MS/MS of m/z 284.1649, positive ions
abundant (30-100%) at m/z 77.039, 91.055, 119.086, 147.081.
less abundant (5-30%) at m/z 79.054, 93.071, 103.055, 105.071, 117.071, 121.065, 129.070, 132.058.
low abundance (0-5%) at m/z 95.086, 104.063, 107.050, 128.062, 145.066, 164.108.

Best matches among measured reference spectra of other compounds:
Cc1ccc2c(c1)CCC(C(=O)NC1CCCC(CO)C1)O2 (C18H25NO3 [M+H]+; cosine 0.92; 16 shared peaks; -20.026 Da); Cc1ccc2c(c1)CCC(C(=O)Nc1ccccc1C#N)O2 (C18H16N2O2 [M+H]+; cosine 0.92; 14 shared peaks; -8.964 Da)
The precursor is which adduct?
[M+H]+
Which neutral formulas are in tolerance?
C10H23ClFN5O (+0.4 ppm), C11H21N7S (-1.0 ppm), C18H21NO2 (+1.4 ppm), C13H21F4NO (+6.0 ppm), C12H26ClNO4 (+9.1 ppm); 18 CHNOPSFCl formulas within 10 ppm
Determine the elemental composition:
C18H21NO2
Any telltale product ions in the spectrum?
121.065 = methoxybenzyl, 91.055 = benzyl/tropylium, 77.039 = phenyl
Top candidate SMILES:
COc1ccc(CNC2CCCc3ccccc32)cc1O
Which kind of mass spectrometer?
Bruker timsTOF Pro 2
Collision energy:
40 eV
CCS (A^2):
172.0
